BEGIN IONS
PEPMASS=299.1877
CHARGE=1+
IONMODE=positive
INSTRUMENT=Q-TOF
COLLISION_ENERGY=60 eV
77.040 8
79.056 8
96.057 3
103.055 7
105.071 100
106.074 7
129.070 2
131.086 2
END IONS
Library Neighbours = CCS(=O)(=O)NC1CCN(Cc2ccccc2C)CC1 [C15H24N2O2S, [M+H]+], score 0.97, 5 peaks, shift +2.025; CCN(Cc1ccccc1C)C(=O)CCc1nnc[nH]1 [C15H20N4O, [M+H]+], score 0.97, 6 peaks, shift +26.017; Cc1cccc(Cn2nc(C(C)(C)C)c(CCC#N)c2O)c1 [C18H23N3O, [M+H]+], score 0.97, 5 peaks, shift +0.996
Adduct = [M+H]+
Candidate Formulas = C16H27ClN2O (-2.6 ppm), C9H24ClFN8 (+2.6 ppm), C17H22N4O (+3.6 ppm), C17H30S2 (+5.1 ppm), C9H26N6O3S (+5.7 ppm); 16 CHNOPSFCl formulas within 10 ppm
Formula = C17H22N4O
Fragments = 105.071 C8H9+, 103.055 C8H7+, 79.056 C6H7+, 77.040 C6H5+
Groups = amide, benzene ring
Smiles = Cc1cccc(C2(C(=O)NC(C)c3nc[nH]n3)CCCC2)c1
